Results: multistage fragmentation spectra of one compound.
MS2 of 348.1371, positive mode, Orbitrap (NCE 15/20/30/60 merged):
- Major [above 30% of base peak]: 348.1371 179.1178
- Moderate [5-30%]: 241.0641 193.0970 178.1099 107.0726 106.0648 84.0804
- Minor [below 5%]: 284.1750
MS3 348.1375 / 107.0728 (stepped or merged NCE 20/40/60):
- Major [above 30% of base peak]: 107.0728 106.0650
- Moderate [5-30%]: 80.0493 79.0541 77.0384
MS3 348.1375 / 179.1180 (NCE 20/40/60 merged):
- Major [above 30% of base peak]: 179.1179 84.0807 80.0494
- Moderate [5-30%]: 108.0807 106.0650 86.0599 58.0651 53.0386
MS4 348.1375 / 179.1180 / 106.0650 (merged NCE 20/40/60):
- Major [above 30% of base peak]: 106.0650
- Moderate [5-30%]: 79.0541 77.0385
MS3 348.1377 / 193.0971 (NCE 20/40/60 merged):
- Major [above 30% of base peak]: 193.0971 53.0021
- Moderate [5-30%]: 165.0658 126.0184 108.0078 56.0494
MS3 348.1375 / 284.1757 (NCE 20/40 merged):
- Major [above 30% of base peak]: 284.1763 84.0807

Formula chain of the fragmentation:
C17H22N3O3S+, minus C10H13N2O3S gives C7H9N+
C17H22N3O3S+, minus C7H7NO2S gives C10H15N2O+, minus C3H7NO gives C7H8N+
adduct: [M+H]+
formula: C17H21N3O3S
smiles: CCN1CCCn2cc(S(=O)(=O)Nc3cccc(C)c3)cc2C1=O
name: 2-ETHYL-N-(3-METHYLPHENYL)-1-OXO-1H,2H,3H,4H,5H-PYRROLO[1,2-A][1,4]DIAZEPINE-8-SULFONAMIDE
